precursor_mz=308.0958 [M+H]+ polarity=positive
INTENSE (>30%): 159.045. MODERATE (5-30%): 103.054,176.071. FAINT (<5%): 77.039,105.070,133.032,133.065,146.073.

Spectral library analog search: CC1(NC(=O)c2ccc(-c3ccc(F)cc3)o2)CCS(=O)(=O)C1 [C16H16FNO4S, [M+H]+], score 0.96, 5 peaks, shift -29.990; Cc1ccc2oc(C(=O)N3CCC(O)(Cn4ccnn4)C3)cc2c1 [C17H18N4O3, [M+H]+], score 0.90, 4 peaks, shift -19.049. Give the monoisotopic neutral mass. 307.0878. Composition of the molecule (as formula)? C15H17NO4S. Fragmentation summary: 176.071 C10H10NO2+; 159.045 C10H7O2+; 133.065 C9H9O+; 105.070 C8H9+; 103.054 C8H7+. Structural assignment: c1(C)cccc2cc(C(=O)NC3(C)CCS(=O)(=O)C3)oc12. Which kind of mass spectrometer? Bruker timsTOF Pro 2. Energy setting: 40 eV. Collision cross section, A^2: 169.6.
